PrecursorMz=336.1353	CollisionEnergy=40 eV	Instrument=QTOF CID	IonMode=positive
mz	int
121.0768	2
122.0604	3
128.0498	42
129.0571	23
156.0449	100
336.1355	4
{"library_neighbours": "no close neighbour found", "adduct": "[M+H]+", "formula": "C19H17N3O3", "fragments": "156.0449 C10H6NO+, 129.0571 C9H7N+, 128.0498 C9H6N+", "groups": "amide, methoxy, carbamate, benzene ring, pyridine", "smiles": "CN(C(=O)OC)c1ccc(NC(=O)c2cccc3ncccc23)cc1", "name": "methyl N-methyl-N-[4-(quinoline-5-amido)phenyl]carbamate"}
